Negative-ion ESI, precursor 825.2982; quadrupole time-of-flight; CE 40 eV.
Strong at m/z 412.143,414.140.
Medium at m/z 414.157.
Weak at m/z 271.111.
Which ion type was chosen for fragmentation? [2M-H]-
What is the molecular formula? C22H24ClN3O3
Tentative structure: Cc1c(Cl)cccc1NC(=O)CNC(=O)C1CC(=O)N(CCc2ccccc2)C1
